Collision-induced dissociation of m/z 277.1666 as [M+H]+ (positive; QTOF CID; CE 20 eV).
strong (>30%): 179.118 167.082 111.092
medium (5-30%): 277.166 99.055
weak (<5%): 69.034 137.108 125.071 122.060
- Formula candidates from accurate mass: C14H20N4O2 (+2.5 ppm), C12H25N2O3P (-3.5 ppm), C14H28OS2 (+4.2 ppm), C9H20F4N4O (+7.2 ppm); 9 CHNOPSFCl formulas within 10 ppm
- Proposed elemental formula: C14H20N4O2
- What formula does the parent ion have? C14H21N4O2+
- Ring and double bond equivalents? 7
- What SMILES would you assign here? Cc1cc(NC(=O)CC(C)n2nc(C)c(C)c2C)no1
